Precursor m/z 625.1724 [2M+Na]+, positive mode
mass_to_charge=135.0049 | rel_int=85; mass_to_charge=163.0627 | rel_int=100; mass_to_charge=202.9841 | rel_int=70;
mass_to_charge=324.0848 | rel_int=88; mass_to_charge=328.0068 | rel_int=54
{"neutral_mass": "301.0926", "formula": "C14H14F3NO3", "smiles": "CC(NC(=O)C1CC1C(=O)O)c1ccc(C(F)(F)F)cc1", "instrument": "Bruker timsTOF Pro 2", "collision_energy": "60 eV", "ccs": "225.7"}
